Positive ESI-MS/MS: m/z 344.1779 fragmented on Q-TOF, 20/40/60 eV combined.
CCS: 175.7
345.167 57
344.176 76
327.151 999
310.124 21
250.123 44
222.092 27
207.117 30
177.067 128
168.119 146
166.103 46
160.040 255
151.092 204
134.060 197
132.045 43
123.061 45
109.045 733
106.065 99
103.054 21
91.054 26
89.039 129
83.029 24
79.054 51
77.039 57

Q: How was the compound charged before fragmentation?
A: [M+H]+
Q: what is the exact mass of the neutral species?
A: 343.1696
Q: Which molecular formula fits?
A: C19H22FN3O2
Q: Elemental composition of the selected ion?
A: C19H23FN3O2+
Q: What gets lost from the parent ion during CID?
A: H3N (ammonia) to 327.151
Q: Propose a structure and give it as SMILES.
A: c1(C(N)=O)cccc(CNC(=O)NCC(C)(C)c2ccc(F)cc2)c1
